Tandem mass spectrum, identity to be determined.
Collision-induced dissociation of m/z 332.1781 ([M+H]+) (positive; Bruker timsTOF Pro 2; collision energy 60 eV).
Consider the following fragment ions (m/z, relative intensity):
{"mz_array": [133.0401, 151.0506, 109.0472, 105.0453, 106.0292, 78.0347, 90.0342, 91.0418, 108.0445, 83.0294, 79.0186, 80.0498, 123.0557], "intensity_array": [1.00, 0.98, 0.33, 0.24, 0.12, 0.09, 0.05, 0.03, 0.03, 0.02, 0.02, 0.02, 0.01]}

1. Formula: C18H22FN3O2
2. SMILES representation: CCCOc1ccc(CNC(=O)N(C)Cc2ccc(F)cc2)cn1
